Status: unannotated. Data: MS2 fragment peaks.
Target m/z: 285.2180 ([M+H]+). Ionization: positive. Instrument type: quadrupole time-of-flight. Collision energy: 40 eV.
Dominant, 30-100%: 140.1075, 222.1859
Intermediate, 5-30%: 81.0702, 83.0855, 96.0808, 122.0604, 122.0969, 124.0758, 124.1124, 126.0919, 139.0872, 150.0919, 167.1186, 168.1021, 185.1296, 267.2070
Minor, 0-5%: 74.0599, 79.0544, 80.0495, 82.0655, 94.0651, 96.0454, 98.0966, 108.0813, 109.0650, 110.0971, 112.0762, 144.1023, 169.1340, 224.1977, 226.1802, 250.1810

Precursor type [M+H]+; M(neutral) = 285.2180 - 1.0073 = 284.2107 Da.
Candidates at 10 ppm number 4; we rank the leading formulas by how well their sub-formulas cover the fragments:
C15H28N2O3 +2.6 ppm, 94%
C13H25FN6 -6.2 ppm, 24%
C8H25FN8O2 +8.0 ppm, 15%
C15H28F4 -7.0 ppm, 0%
The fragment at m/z 167.1186 argues against C13H25FN6, since only C15H28N2O3 gives a fit, namely C9H15N2O+.
Formula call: C15H28N2O3 | +2.6 ppm | RDBE 3
Top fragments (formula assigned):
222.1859 C14H24NO+, loss of CH5NO2
140.1075 C8H14NO+, loss of C7H15NO2
139.0872 C7H11N2O+, loss of C8H18O2
126.0919 C7H12NO+, loss of C8H17NO2
124.0758 C7H10NO+, loss of C8H19NO2
Pieces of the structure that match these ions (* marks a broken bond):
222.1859 *CC1(*)CCCN(CCOCC2CCCC2)C1
139.0872 *N1CCCC(*)(CC(N)=O)C1
The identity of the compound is OC1(CC(N)=O)CCCN(CCOCC2CCCC2)C1, formula C15H28N2O3.
